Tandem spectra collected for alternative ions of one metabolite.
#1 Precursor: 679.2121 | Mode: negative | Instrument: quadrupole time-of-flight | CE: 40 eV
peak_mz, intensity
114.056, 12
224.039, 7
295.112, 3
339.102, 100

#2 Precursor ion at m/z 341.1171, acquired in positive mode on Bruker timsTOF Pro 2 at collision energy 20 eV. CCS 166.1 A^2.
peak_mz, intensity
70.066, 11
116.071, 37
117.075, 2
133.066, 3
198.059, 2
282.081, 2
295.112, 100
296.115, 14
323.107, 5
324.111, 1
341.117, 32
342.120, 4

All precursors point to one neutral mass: 340.1097 from 679.2121 as [2M-H]-, 340.1098 from 341.1171 as [M+H]+.
{"formula": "C15H20N2O5S", "fragments": "from the [M+H]+ precursor, 323.107 C15H19N2O4S+, 295.112 C14H19N2O3S+, 116.071 C5H10NO2+, 70.066 C4H8N+", "smiles": "CNS(=O)(=O)c1ccc(CCC(=O)N2CCCC2C(=O)O)cc1", "name": "(2R)-1-{3-[4-(methylsulfamoyl)phenyl]propanoyl}pyrrolidine-2-carboxylic acid"}
